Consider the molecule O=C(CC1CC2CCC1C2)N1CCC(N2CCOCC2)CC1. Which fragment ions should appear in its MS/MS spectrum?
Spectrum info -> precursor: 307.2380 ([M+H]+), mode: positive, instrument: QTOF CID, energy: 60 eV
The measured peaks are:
65.039	9	C5H5+
67.055	100	C5H7+
70.065	2	C4H8N+
77.039	3	C6H5+
79.054	7	C6H7+
81.070	17	C6H9+
82.065	4	C5H8N+
84.081	80	C5H10N+
88.076	16	C4H10NO+
91.054	4	C7H7+
93.070	4	C7H9+
95.086	72	C7H11+
100.075	3	C5H10NO+
107.086	5	C8H11+
109.102	78	C8H13+
Collision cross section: 174.7
